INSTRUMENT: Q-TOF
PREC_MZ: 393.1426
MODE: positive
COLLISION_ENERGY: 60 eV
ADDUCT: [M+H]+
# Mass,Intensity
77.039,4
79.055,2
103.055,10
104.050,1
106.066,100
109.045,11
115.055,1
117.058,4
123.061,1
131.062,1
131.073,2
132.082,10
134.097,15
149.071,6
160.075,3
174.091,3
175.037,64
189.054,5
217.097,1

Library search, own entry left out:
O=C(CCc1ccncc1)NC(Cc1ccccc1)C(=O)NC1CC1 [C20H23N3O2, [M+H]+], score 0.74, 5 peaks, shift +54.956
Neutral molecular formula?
C20H19F3N2O3
SMILES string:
NC(=O)c1cccc2c1CCCN2C(=O)CCc1ccc(OC(F)(F)F)cc1
